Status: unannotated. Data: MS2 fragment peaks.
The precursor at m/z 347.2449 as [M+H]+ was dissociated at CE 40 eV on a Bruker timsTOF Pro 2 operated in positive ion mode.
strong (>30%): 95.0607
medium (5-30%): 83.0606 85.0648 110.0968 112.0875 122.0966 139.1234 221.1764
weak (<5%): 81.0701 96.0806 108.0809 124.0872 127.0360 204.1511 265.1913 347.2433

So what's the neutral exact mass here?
346.2369
What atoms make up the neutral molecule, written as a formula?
C19H30N4O2
Ring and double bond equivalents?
7
Structure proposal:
C1C(N(Cc2nccn2C)C(=O)CC2CCCCO2)C12CCNCC2
